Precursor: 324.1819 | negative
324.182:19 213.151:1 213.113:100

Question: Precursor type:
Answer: [M-H]-
Question: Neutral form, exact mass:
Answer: 325.1903
Question: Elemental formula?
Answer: C18H23N5O
Question: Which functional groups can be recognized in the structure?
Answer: urea, benzene ring, pyrrolidine
Question: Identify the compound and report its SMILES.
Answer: O=C(NC1CCCC1)N1CCCC1c1nc(-c2ccccc2)n[nH]1
Question: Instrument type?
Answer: Orbitrap ID-X
Question: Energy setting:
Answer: 20% (normalized)
